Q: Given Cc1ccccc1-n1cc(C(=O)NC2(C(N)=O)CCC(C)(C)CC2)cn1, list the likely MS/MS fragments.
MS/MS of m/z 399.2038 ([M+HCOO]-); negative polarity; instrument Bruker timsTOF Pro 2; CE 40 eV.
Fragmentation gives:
         m/z    intensité  attribution
     116.051            2
     157.077          100     C10H9N2-
     194.118            5
     195.114           13  C10H15N2O2-
     219.114            9
     335.187           14   C20H23N4O-
     353.197           19  C20H25N4O2-
Collision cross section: 200.0
